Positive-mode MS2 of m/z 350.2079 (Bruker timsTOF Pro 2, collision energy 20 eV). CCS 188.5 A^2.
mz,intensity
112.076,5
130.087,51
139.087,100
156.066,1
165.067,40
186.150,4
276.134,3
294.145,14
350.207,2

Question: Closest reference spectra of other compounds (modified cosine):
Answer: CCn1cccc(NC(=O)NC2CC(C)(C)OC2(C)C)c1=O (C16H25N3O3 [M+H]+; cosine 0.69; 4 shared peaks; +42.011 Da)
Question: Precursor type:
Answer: [M+H]+
Question: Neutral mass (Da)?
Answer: 349.2002
Question: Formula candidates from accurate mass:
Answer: C18H27N3O4 (+1.3 ppm), C11H24F5N7 (-2.0 ppm), C16H26F3N3O2 (+8.3 ppm); 28 CHNOPSFCl formulas within 10 ppm
Question: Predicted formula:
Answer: C18H27N3O4
Question: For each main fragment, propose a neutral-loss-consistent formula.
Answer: 165.067 C8H9N2O2+, 139.087 C7H11N2O+, 130.087 C6H12NO2+
Question: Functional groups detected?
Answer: ester; urea; pyridine
Question: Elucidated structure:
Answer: CCn1cccc(NC(=O)NC2CCCC2C(=O)OC(C)(C)C)c1=O
